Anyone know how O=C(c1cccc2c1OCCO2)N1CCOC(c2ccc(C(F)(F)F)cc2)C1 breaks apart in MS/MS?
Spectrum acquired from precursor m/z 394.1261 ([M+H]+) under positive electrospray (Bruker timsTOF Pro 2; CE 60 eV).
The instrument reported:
77.0392 (Intensität 87)
79.0550 (Intensität 68)
93.0343 (Intensität 21)
107.0133 (Intensität 532) [C6H3O2+]
107.0498 (Intensität 159)
121.0292 (Intensität 59)
135.0446 (Intensität 104)
137.0242 (Intensität 70)
163.0396 (Intensität 1000)
165.0705 (Intensität 24) [C10H10FO+]
Collision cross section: 190.3
